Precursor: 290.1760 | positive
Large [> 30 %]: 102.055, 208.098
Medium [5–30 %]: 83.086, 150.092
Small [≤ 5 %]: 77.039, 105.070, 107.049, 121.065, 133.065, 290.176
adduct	[M+H]+
candidate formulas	C10H23N7OS (+0.8 ppm), C17H23NO3 (+3.2 ppm), C14H27NO3S (-8.4 ppm), C12H21F2N5O (-9.3 ppm); 12 CHNOPSFCl formulas within 10 ppm
formula	C17H23NO3
smiles	C1CCC(OCC(=O)N2CCOc3ccccc3C2)CC1
name	2-(cyclohexyloxy)-1-(2,3,4,5-tetrahydro-1,4-benzoxazepin-4-yl)ethan-1-one
instrument	Bruker timsTOF Pro 2
collision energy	stepped 20/40/60 eV
ccs	170.8
